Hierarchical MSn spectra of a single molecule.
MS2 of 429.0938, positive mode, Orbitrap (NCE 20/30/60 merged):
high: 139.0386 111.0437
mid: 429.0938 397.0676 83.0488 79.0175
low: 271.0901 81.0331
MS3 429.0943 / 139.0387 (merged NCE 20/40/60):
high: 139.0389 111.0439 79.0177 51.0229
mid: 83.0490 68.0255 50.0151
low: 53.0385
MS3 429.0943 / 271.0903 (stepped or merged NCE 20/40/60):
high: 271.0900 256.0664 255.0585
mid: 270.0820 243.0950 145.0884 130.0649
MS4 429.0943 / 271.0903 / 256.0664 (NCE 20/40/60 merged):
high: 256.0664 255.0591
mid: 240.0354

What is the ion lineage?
C21H21N2O4S2+, minus C14H14N2OS2 gives C7H7O3+
C21H21N2O4S2+, minus C6H6O3S gives C15H15N2OS+, minus CH3 gives C14H12N2OS+
- Give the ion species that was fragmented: [M+H]+
- What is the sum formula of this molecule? C21H20N2O4S2
- Enter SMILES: COC(=O)c1ccc(CSc2nc3c(c(=O)n2-c2cc(C)cc(C)c2)SCC3)o1
